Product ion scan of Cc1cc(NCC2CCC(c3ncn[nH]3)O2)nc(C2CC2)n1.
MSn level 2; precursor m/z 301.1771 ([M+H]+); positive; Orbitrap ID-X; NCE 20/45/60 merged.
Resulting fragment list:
126.0909 25%
133.0760 11% C8H9N2+
134.0713 11% C7H8N3+
150.1026 46% C8H12N3+
152.0818 11% C7H10N3O+
188.1183 26% C11H14N3+
232.1446 39% C13H18N3O+
301.1772 100% C15H21N6O+
